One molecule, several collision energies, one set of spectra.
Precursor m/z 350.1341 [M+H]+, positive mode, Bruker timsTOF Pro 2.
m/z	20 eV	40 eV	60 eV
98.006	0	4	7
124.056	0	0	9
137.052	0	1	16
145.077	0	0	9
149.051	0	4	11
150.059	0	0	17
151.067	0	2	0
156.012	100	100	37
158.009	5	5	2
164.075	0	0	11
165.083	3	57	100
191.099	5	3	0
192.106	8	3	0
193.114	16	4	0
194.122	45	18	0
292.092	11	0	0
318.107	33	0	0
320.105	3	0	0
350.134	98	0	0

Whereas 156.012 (C6H6NO2S+) is the most intense fragment under gentle conditions, 165.083 (C9H10FN2+) prevails under harsh ones.
Question: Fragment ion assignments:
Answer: 318.107 C16H17FN3OS+, 292.092 C14H15FN3OS+, 193.114 C11H14FN2+, 165.083 C9H10FN2+, 156.012 C6H6NO2S+, 149.051 C8H6FN2+
Question: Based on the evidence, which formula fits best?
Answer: C17H20FN3O2S
Question: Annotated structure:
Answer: CCCN1CCN(C(=O)c2csc(COC)n2)c2cc(F)ccc21
